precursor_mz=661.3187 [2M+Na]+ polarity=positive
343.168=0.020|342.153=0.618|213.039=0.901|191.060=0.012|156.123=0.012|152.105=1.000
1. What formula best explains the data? C15H21N5O3
2. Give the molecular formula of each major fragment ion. 342.153 C15H21N5NaO3+; 213.039 C8H6N4NaO2+; 152.105 C7H15NNaO+
3. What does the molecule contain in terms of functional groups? alcohol; urea; piperidine; furan
4. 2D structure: o1cccc1-c1n[nH]c(CNC(=O)N2CCCCC2CCO)n1
5. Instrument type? Bruker timsTOF Pro 2
6. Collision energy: 60 eV
7. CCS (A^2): 249.4
